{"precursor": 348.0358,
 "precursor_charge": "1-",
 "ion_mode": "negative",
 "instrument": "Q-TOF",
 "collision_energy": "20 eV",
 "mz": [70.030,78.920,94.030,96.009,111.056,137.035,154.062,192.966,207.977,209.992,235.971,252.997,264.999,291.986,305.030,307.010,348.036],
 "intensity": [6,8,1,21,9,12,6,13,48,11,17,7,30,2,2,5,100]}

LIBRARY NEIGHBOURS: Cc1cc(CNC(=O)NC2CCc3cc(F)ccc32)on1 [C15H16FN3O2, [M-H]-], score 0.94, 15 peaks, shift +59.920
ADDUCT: [M-H]-
FORMULA: C15H16BrN3O2
FRAGMENTS: 264.999 C11H10BrN2O-, 235.971 C10H7BrNO-, 207.977 C9H7BrN-, 192.966 C9H6Br-, 137.035 C6H5N2O2-
NAME: 1-(4-bromo-2,3-dihydro-1H-inden-1-yl)-3-[(3-methyl-1,2-oxazol-5-yl)methyl]urea
SMILES: Cc1cc(CNC(=O)NC2CCc3c(Br)cccc32)on1
